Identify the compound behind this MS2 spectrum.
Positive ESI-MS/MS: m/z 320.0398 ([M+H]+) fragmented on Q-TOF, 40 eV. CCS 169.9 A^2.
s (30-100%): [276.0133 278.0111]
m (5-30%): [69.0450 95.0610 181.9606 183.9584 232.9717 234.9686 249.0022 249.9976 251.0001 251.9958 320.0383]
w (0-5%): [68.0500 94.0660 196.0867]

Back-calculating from [M+H]+, 320.0398 - 1.0073 yields a neutral mass of 319.0325 Da.
Allowing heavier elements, C14H14BrN3O fits at +1.6 ppm (RDBE 9).
Main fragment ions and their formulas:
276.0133 C12H11BrN3+, loss of C2H4O
249.9976 C10H9BrN3+, loss of C4H6O
232.9717 C10H6BrN2+, loss of C4H9NO
The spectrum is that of (1s,3s)-3-{[2-(4-bromophenyl)pyrimidin-4-yl]amino}cyclobutan-1-ol, C14H14BrN3O, SMILES OC1CC(Nc2ccnc(-c3ccc(Br)cc3)n2)C1.
